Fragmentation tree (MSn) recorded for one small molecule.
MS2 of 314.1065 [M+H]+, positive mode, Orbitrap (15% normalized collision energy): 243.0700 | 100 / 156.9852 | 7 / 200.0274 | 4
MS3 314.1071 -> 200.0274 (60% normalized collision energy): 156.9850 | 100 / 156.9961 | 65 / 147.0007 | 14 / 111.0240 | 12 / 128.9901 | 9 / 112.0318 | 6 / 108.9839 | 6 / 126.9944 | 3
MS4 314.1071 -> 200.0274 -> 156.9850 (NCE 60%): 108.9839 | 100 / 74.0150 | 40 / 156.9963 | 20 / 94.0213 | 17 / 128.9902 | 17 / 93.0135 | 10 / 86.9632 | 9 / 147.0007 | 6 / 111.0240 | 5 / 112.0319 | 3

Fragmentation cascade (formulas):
C14H18ClFN3O2+ -(C5H10N2O)-> C9H8ClFNO+ -(C2H5N)-> C7H3ClFO+
Candidate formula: C14H17ClFN3O2
Output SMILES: CCNC(=O)N1CCN(C(=O)c2cc(Cl)ccc2F)CC1
